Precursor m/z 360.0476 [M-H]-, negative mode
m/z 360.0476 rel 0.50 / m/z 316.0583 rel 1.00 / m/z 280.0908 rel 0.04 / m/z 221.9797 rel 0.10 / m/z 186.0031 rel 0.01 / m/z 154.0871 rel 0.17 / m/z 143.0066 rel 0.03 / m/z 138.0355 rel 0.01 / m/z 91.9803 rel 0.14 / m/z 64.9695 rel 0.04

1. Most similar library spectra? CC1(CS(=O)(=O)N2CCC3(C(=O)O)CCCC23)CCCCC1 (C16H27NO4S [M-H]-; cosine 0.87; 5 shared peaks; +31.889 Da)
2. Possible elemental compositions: C13H19ClF3NOS2 (0.0 ppm), C11H22Cl2N3O2PS (+0.4 ppm), C15H17ClFNO4S (-0.6 ppm), C14H15ClF2N3O2P (-2.7 ppm), C16H13ClFN5S (-4.3 ppm); 131 CHNOPSFCl formulas within 10 ppm
3. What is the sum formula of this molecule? C15H17ClFNO4S
4. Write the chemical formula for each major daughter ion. 316.0583 C14H16ClFNO2S-, 221.9797 C7H6ClFNO2S-, 154.0871 C8H12NO2-, 91.9803 CH2NO2S-, 64.9695 HO2S-
5. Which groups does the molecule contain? carboxylic acid; sulfonamide; benzene ring; pyrrolidine; aryl fluoride; aryl chloride
6. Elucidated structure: O=C(O)C1CN(S(=O)(=O)Cc2cc(F)ccc2Cl)CC1C1CC1
7. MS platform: Bruker timsTOF Pro 2
8. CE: stepped 20/40/60 eV
9. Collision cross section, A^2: 177.0
